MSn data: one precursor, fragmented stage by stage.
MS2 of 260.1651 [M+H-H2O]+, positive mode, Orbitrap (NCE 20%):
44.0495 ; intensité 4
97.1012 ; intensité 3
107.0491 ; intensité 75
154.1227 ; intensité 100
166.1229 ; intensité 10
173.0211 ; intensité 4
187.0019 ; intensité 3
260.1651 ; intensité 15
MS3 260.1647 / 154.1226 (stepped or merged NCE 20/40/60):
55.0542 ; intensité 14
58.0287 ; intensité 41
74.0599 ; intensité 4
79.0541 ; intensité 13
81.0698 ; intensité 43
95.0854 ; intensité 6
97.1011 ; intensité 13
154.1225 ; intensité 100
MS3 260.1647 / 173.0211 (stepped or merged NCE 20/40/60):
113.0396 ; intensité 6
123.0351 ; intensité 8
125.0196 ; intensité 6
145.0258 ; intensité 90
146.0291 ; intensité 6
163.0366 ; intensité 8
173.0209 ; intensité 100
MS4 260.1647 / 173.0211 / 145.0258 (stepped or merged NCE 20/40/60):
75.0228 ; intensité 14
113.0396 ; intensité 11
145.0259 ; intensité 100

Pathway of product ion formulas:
C16H22NO2+, minus C7H6O gives C9H16NO+
Formula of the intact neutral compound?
C16H23NO3
Report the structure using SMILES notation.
CN(Cc1ccc(O)cc1)C(=O)CC1(O)CCCCC1
